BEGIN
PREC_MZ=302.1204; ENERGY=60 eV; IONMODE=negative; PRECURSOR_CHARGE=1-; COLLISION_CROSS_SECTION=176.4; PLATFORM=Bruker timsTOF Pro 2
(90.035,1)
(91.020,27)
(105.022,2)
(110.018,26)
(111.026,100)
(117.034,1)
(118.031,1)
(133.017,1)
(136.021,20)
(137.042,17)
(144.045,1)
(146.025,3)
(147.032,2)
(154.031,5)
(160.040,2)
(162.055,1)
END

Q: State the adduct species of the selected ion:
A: [M-H]-
Q: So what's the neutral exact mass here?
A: 303.1271
Q: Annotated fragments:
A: 154.031 C7H5FNO2-, 136.021 C7H3FNO-, 111.026 C6H4FO-, 110.018 C6H3FO-
Q: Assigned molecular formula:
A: C17H18FNO3
Q: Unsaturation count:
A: 9
Q: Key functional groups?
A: amide; phenol; alcohol; benzene ring; aryl fluoride
Q: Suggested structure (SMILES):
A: CC(NC(=O)c1ccc(O)cc1F)C(O)Cc1ccccc1
